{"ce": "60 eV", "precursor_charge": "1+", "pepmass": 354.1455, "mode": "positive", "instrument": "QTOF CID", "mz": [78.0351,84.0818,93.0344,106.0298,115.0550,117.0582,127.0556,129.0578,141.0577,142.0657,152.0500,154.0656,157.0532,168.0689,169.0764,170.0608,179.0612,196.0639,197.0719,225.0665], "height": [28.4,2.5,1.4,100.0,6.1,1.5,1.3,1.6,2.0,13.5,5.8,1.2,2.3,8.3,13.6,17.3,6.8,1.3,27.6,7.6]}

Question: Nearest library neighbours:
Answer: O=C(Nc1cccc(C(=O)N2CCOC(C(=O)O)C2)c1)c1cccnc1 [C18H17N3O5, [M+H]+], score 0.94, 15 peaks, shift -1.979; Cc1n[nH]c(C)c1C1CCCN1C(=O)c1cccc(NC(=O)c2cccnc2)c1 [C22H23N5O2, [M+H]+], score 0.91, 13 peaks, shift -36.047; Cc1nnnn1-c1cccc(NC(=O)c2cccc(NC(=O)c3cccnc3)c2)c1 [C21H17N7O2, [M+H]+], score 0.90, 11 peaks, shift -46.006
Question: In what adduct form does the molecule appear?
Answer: [M+H]+
Question: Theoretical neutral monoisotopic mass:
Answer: 353.1376
Question: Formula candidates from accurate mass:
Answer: C19H19N3O4 (+1.9 ppm), C17H16FN7O (-5.1 ppm), C19H19F4NO (-5.8 ppm), C13H24ClN3O6 (+8.1 ppm), C15H21FN5O2P (-9.8 ppm); 64 CHNOPSFCl formulas within 10 ppm
Question: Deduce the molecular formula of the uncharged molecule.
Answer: C19H19N3O4
Question: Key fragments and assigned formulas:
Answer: 197.0719 C12H9N2O+; 106.0298 C6H4NO+; 78.0351 C5H4N+
Question: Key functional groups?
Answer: carboxylic acid, amide, benzene ring, pyridine, piperidine
Question: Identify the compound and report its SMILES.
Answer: O=C(Nc1cccc(C(=O)N2CCCCC2C(=O)O)c1)c1cccnc1
